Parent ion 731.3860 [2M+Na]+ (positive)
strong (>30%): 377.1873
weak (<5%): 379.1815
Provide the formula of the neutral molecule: C18H30N2O3S
State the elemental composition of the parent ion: C36H60N4NaO6S2+
Rings/DBs: 5
Instrument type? Bruker timsTOF Pro 2
Collision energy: 20/40/60 eV combined
Collision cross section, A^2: 275.2
